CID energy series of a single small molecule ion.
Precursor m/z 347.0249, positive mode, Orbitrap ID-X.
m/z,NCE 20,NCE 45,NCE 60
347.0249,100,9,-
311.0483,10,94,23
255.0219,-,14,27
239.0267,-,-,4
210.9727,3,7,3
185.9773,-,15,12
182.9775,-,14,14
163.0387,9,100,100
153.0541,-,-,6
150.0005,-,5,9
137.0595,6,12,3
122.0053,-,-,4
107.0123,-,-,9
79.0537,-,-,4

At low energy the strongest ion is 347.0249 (C16H12ClN2O3S+), but at high energy 163.0387 (C9H7O3+) outgrows it.
Which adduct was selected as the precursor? [M+H]+. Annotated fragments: 311.0483 C16H11N2O3S+, 255.0219 C13H7N2O2S+, 182.9775 C7H4ClN2S+, 163.0387 C9H7O3+, 137.0595 C8H9O2+. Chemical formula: C16H11ClN2O3S. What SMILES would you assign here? c12scnc1c(Cl)ccc2NC(=O)c1ccc2c(c1)OCCO2.
